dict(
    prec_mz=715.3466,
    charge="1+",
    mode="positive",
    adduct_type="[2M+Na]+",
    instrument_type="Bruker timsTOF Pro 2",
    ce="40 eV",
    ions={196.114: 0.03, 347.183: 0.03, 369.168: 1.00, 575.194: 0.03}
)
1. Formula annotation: C21H22N4O
2. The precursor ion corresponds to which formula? C42H44N8NaO2+
3. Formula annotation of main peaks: 369.168 C21H22N4NaO+; 196.114 C14H14N+
4. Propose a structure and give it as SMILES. CCN(C(=O)c1cnccn1)C(c1cccnc1)c1cc(C)cc(C)c1
